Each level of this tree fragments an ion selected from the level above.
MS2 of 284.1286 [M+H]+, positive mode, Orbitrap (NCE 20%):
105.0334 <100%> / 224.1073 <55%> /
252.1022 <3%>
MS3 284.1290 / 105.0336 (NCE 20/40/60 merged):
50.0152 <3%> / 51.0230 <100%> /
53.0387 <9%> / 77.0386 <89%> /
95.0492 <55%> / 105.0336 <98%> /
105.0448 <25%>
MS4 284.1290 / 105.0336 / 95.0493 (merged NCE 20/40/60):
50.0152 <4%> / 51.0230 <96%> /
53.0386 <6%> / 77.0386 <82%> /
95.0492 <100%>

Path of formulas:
C17H18NO3+, minus C10H13NO2 gives C7H5O+
- Elemental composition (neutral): C17H17NO3
- What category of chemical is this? Carboxylic acids and derivatives / Amino acids, peptides, and analogues
- Proposed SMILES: COC(=O)C(Cc1ccccc1)NC(=O)c1ccccc1
- What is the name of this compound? N-Benzoyl-L-Phenylalanine Methyl Ester
